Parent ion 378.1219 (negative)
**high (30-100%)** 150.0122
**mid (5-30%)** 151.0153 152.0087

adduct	[M+HCOO]-
formula	C17H20ClN3O2
precursor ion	C18H21ClN3O4-
fragments	150.0122 C8H5ClN-
smiles	NC(=O)C1CCCCN1C(=O)CCn1ccc2cc(Cl)ccc21
instrument	Bruker timsTOF Pro 2
collision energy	20 eV
ccs	186.9
